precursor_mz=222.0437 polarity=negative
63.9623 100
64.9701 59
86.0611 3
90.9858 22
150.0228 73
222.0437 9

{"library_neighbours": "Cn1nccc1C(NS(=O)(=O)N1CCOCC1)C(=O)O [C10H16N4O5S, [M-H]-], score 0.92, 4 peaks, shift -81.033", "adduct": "[M-H]-", "formula": "C7H13NO5S", "groups": "carboxylic acid, sulfonamide, morpholine", "smiles": "O=C(O)CCS(=O)(=O)N1CCOCC1", "instrument": "Orbitrap ID-X, MSn scans merged into one pseudo-MS2", "collision_energy": "stepped or merged NCE 15/20/40/60"}
